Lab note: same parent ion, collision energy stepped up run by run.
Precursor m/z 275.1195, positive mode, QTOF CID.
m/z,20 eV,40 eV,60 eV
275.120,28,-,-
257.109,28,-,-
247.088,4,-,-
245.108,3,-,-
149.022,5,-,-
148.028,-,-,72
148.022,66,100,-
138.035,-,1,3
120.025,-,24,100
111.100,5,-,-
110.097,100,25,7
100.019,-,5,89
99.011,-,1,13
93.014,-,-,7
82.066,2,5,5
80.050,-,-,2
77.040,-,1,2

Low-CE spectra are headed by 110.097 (C7H12N+); high-CE spectra are headed by 120.025 (C7H3FN+).
ADDUCT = [M+H]+
FRAGMENTS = 257.109 C15H14FN2O+, 148.022 C8H3FNO+, 120.025 C7H3FN+, 110.097 C7H12N+
FORMULA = C15H15FN2O2
SMILES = N#Cc1cc(C(=O)N2CCCC3OCCC32)ccc1F
